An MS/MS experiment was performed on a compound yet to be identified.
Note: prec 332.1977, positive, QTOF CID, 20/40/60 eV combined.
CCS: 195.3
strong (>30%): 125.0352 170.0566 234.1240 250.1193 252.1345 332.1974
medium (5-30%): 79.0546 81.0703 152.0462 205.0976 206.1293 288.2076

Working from [M+H]+: M = 332.1977 - 1.0073 = 331.1904 Da.
How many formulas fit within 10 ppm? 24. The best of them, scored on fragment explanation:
C18H25N3O3 +2.5 ppm, 100%
C13H26ClN7O +5.1 ppm, 91%
C12H26N7O2P +5.6 ppm, 96%
C11H22FN9O2 +7.2 ppm, 80%
Highest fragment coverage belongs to C18H25N3O3, which deviates by +2.5 ppm and has RDBE 8.
MS2 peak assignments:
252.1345 C12H18N3O3+, loss of C6H8
250.1193 C12H16N3O3+, loss of C6H10
234.1240 C12H16N3O2+, loss of C6H10O
170.0566 C6H8N3O3+, loss of C12H18
125.0352 C5H5N2O2+, loss of C13H21NO
Give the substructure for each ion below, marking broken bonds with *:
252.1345 *OC(=O)c1cnn(CC(=O)NC2CCCCC2)c1
250.1193 *OC(=O)c1cnn(CC(=O)NC2CCCCC2)c1
234.1240 *C(=O)c1cnn(CC(=O)NC2CCCCC2)c1
170.0566 *NC(=O)Cn1cc(C(=O)O*)cn1
The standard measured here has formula C18H25N3O3 and structure O=C(Cn1cc(C(=O)OC2(C3CC3)CC2)cn1)NC1CCCCC1.
